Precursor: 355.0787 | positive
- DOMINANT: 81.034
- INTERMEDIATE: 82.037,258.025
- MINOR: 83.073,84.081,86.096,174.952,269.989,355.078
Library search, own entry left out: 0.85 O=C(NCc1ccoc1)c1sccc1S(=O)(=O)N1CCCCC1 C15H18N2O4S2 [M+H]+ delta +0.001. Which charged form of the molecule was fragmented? [M+H]+. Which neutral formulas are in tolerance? C15H18N2O4S2 (+1.8 ppm), C12H17Cl2F5N2 (+7.1 ppm), C19H10N6S (+7.5 ppm); 141 CHNOPSFCl formulas within 10 ppm. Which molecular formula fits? C15H18N2O4S2. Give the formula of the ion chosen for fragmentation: C15H19N2O4S2+. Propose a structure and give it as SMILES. O=C(NCc1ccco1)c1sccc1S(=O)(=O)N1CCCCC1. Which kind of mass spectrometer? Bruker timsTOF Pro 2. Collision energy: 20/40/60 eV combined. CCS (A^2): 176.7.
